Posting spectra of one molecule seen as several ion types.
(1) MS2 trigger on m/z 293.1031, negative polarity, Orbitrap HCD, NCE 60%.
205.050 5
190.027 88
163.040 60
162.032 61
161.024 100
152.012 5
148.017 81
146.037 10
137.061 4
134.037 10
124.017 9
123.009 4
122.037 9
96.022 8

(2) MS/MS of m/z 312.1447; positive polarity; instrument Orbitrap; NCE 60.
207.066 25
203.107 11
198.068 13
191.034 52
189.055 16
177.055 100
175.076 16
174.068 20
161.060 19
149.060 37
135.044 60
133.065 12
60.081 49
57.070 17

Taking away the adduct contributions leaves 294.1104 from 293.1031 as [M-H]-; 294.1109 from 312.1447 as [M+NH4]+.
Formula: C15H18O6
Fragments: from the [M+NH4]+ precursor, 207.066 C11H11O4+, 191.034 C10H7O4+, 177.055 C10H9O3+, 149.060 C9H9O2+, 135.044 C8H7O2+
Smiles: COc1cc(O)c2c(=O)oc(CC(O)CC(C)O)cc2c1
Name: 3-(2,4-dihydroxypentyl)-8-hydroxy-6-methoxyisochromen-1-one
